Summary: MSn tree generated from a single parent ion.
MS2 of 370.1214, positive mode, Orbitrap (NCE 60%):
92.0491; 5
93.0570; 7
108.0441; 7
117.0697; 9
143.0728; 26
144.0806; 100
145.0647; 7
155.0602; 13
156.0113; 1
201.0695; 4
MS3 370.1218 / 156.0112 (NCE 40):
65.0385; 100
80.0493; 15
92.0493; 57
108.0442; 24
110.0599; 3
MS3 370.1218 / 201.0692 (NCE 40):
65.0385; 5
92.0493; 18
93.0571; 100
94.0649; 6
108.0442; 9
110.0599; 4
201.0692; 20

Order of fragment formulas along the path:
C19H20N3O3S+, minus C13H14N2O gives C6H6NO2S+
C19H20N3O3S+, minus C11H7NO gives C8H13N2O2S+
adduct	[M+H]+
formula	C19H19N3O3S
smiles	CCNS(=O)(=O)c1ccc(NC(=O)Nc2cccc3ccccc23)cc1
